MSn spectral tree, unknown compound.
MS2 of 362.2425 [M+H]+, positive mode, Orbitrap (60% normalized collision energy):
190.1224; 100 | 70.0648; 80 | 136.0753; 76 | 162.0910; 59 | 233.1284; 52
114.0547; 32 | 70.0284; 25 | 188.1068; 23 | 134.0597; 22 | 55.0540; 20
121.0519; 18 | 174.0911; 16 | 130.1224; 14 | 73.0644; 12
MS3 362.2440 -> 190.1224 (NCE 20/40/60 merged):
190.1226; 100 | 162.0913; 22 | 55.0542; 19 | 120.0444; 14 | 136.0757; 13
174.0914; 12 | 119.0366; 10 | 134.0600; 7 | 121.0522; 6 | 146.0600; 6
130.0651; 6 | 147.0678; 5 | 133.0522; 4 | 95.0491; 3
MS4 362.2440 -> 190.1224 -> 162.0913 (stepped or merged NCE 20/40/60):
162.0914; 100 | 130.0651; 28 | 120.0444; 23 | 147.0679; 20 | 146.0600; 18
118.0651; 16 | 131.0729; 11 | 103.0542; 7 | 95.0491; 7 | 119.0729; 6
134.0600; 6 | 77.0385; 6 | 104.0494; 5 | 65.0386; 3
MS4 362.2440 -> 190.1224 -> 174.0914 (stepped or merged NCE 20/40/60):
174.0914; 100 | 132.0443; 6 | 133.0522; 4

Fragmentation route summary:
C20H32N3O3+ -(C8H16N2O2)-> C12H16NO+ -(C2H4)-> C10H12NO+
C20H32N3O3+ -(C8H16N2O2)-> C12H16NO+ -(CH4)-> C11H12NO+
Suggest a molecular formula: C20H31N3O3. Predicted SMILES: COc1ccccc1N1CCC(NC(=O)N2CCCC2CC(C)O)CC1.
